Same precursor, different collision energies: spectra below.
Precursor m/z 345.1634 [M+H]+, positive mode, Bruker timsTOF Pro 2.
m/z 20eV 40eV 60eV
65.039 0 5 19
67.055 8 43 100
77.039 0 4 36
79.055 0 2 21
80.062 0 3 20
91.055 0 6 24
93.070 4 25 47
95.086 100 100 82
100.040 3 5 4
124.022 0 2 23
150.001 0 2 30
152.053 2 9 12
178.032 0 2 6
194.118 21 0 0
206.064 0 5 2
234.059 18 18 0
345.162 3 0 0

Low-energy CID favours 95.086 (C7H11+), whereas high-energy CID favours 67.055 (C5H7+).
Assigned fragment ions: 234.059 C12H12NO2S+; 194.118 C11H16NO2+; 152.053 C8H10NS+; 150.001 C7H4NOS+; 124.022 C6H6NS+; 95.086 C7H11+; 93.070 C7H9+; 91.055 C7H7+. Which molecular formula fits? C19H24N2O2S. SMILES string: O=C(CCC(=O)N1CCSc2ccccc21)NC(C1CC1)C1CC1. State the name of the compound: N-(dicyclopropylmethyl)-4-(3,4-dihydro-2H-1,4-benzothiazin-4-yl)-4-oxobutanamide.
